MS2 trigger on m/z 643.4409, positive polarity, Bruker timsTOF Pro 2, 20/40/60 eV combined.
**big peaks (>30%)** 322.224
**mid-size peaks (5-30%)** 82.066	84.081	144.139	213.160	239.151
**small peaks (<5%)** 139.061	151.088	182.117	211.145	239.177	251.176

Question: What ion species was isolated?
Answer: [2M+H]+
Question: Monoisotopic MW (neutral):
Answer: 321.2165
Question: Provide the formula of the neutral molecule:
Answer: C16H27N5O2
Question: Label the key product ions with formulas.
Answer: 322.224 C16H28N5O2+; 239.151 C11H19N4O2+; 144.139 C8H18NO+; 84.081 C5H10N+; 82.066 C5H8N+
Question: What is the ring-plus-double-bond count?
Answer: 6
Question: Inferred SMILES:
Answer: CC(C)CC1COCCN1C(=O)c1cn(C2CCNCC2)nn1
